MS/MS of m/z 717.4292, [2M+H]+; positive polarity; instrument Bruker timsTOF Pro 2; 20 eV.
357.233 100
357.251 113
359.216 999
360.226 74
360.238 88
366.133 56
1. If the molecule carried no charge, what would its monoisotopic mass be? 358.2117
2. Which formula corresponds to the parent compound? C18H26N6O2
